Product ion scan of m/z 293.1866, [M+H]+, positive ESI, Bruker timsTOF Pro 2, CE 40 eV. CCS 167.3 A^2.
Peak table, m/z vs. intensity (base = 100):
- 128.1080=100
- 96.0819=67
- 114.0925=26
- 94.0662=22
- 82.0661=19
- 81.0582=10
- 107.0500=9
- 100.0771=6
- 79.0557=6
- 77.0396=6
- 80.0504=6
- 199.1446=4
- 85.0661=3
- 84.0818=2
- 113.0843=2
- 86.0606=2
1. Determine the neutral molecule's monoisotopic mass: 292.1787
2. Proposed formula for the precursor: C16H25N2O3+
3. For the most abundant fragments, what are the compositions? 128.1080 C7H14NO+, 114.0925 C6H12NO+, 96.0819 C6H10N+
4. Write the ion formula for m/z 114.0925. C6H12NO+
5. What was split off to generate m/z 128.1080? C9H11NO2
6. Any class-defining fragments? 77.0396 = phenyl
7. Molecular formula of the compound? C16H24N2O3
8. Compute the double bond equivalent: 6
9. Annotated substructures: amide, methoxy, tertiary amine, benzene ring, pyrrolidine
10. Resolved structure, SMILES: COC1CC(CN(C)C(=O)COc2ccccc2)N(C)C1
